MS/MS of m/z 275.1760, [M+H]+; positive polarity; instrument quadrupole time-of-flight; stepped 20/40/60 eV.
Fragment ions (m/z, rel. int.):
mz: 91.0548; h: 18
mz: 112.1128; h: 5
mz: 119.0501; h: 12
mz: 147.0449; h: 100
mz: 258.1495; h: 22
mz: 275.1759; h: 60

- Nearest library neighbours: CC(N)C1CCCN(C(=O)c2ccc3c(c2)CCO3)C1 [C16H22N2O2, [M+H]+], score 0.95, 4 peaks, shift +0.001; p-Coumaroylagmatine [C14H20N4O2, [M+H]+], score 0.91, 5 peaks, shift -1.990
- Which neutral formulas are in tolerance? C13H23FN2O3 (-2.0 ppm), C16H22N2O2 (+2.2 ppm), C11H22F4N2O (+6.9 ppm); 8 CHNOPSFCl formulas within 10 ppm
- What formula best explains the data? C16H22N2O2
- Notable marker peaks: 91.0548 = benzyl/tropylium
- Does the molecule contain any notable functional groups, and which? amide; primary amine; benzene ring; piperidine
- Candidate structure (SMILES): CC1CCCN(C(=O)c2ccc3c(c2)CCO3)C1CN
